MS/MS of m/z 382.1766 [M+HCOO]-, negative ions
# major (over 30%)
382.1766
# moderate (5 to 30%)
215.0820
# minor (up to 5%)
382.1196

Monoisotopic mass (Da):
337.1790
Formula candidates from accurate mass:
C17H27ClF3N (0.0 ppm), C12H27N5O4S (+0.1 ppm), C20H23N3O2 (-1.9 ppm), C11H25FN7O2P (-2.2 ppm), C15H26F3N3S (-4.6 ppm); 15 CHNOPSFCl formulas within 5 ppm
Determine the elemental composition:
C20H23N3O2
Fragment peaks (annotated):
215.0820 C12H11N2O2-
SMILES:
CN(CCCc1cc(-c2ccccc2)no1)C(=O)C1(C#N)CCCC1
Instrument:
Orbitrap ID-X
Energy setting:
NCE 20
